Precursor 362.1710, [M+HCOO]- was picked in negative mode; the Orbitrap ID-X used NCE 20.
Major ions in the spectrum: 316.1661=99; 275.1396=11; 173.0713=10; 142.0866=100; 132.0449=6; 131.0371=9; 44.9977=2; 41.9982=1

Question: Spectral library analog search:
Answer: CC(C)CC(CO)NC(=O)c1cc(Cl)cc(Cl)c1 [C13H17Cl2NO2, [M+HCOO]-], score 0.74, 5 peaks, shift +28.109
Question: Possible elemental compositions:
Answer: C12H24ClN7O (-0.9 ppm), C10H20FN9O2 (+1.3 ppm), C17H23N3O3 (-3.6 ppm), C8H25FN7O3P (-4.0 ppm); 13 CHNOPSFCl formulas within 5 ppm
Question: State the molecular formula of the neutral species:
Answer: C17H23N3O3
Question: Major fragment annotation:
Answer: 316.1661 C17H22N3O3-, 173.0713 C10H9N2O-, 142.0866 C7H12NO2-
Question: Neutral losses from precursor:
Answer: CH2O2 (formic acid from the adduct) to 316.1661
Question: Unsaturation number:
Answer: 8
Question: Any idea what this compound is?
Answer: 3-(3-hydroxy-2,3-dimethylbutan-2-yl)-1-(3-methyl-5-phenyl-1,2-oxazol-4-yl)urea
Question: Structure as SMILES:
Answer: Cc1noc(-c2ccccc2)c1NC(=O)NC(C)(C)C(C)(C)O
